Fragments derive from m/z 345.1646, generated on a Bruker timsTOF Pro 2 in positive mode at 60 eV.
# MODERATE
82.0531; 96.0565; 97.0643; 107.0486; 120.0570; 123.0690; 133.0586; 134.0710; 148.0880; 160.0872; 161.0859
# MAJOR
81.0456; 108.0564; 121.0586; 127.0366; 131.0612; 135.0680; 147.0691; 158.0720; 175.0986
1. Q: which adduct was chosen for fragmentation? [M+H]+
2. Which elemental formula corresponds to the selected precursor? C17H19F2N6+
3. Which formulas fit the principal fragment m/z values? 127.0366 C7H5F2+
4. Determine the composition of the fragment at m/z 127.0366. C7H5F2+
5. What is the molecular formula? C17H18F2N6
6. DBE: 11
7. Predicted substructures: aniline nitrogen, benzene ring, piperidine, pyrimidine, aryl fluoride
8. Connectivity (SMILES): Cn1nnc2c(N3CCC(Cc4cc(F)cc(F)c4)CC3)ncnc21
